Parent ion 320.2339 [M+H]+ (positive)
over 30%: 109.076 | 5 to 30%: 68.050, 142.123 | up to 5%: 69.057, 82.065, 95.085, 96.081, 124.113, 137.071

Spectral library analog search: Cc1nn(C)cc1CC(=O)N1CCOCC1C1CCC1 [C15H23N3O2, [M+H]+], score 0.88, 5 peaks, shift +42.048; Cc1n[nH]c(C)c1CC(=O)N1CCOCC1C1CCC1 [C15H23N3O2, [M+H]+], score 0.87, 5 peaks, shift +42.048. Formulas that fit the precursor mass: C15H30FN3O3 (-1.6 ppm), C18H29N3O2 (+2.0 ppm), C15H33N3O2S (-8.5 ppm), C16H28F3N3 (+9.7 ppm); 10 CHNOPSFCl formulas within 10 ppm. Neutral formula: C18H29N3O2. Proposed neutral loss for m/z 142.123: C10H14N2O. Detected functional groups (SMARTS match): amide, pyrrolidine, pyrazole. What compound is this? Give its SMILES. Cc1nn(C(C)C)c(C)c1CC(=O)N1CC2(C)COCC2(C)C1. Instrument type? Bruker timsTOF Pro 2. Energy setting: 60 eV. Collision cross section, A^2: 184.0.
